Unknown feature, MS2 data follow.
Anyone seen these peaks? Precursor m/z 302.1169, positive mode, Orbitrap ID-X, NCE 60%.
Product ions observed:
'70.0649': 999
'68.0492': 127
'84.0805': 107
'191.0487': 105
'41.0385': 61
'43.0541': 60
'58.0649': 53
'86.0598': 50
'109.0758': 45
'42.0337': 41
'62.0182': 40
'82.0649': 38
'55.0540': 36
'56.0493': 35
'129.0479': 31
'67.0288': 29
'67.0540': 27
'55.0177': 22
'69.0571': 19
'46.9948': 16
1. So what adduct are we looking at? [M+H]+
2. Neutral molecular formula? C12H19N3O4S
3. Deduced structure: CC(C)c1ncc(S(=O)(=O)N(CCC(=O)O)C2CC2)[nH]1
